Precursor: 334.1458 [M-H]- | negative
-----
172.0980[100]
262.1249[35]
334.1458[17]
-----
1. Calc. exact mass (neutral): 335.1533
2. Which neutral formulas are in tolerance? C18H22FNO4 (-0.6 ppm), C11H22FN7O2S (-2.7 ppm), C10H23F2N3O7 (+8.0 ppm); 42 CHNOPSFCl formulas within 10 ppm
3. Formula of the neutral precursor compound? C18H22FNO4
4. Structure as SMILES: O=C(O)CCN(CC1CCCO1)C(=O)C1CCc2cc(F)ccc21
5. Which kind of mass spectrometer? Bruker timsTOF Pro 2
6. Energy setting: 20 eV
7. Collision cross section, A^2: 191.6
